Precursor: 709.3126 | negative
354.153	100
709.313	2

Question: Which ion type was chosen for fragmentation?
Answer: [2M-H]-
Question: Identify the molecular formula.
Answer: C18H23F2NO4
Question: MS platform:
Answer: Bruker timsTOF Pro 2
Question: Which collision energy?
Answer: 20 eV
Question: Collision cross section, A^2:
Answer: 256.0
